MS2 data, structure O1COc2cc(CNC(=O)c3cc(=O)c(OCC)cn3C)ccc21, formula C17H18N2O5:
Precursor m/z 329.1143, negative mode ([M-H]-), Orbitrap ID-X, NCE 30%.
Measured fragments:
strong (>30%): 152.071
medium (5-30%): 96.045 106.029 122.024 123.032 124.040
weak (<5%): 148.040 196.061 329.113
